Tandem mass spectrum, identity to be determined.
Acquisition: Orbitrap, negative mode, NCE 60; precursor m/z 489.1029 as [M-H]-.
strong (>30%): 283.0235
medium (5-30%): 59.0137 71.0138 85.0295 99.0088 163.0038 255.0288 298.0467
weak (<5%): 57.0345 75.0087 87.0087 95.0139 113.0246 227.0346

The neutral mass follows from [M-H]- as 489.1029 + 1.0073 = 490.1102 Da.
Within 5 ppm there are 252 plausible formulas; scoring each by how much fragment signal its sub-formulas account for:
C19H20FN8O3PS +0.2 ppm, 100%
C21H23F4N2O3PS -0.3 ppm, 100%
C22H17F3N4O6 +0.3 ppm, 100%
C20H26Cl2FN4O3P -0.4 ppm, 100%
C23H22O12 -1.9 ppm, 100%
Equal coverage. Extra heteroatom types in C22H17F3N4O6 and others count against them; C23H22O12 stands (-1.9 ppm, RDBE 13).
Formulas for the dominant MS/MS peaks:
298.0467 C16H10O6-, loss of C7H11O6
99.0088 C4H3O3-, loss of C19H18O9
87.0087 C3H3O3-, loss of C20H18O9
85.0295 C4H5O2-, loss of C19H16O10
71.0138 C3H3O2-, loss of C20H18O10
59.0137 C2H3O2-, loss of C21H18O10; acetate or sugar cross-ring ion
57.0345 C3H5O-, loss of C20H16O11
It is Comanthoside B, C23H22O12; SMILES string COc1ccc(-c2cc(=O)c3c(O)c(OC)c(OC4OC(C(=O)O)C(O)C(O)C4O)cc3o2)cc1.
Natural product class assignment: Shikimates and Phenylpropanoids; Flavonoids
Isolated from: Comanthosphace japonica
